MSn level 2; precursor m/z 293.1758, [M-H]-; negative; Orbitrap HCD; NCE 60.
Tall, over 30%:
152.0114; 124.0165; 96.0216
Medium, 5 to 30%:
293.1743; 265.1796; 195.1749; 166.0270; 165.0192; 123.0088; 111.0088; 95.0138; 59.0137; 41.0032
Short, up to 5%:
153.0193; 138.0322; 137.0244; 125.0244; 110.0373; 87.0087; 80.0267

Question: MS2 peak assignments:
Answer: 152.0114 C7H4O4-; 124.0165 C6H4O3-; 123.0088 C6H3O3-; 96.0216 C5H4O2-; 95.0138 C5H3O2-
Question: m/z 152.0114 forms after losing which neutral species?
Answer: C10H21
Question: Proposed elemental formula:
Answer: C17H26O4
Question: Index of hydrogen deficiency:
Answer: 5
Question: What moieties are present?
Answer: ketone; long alkyl chain
Question: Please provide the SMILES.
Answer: CCCCCCCCCCCC1=C(O)C(=O)C=C(O)C1=O
Question: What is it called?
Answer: Embelin
Question: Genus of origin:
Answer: Embelia
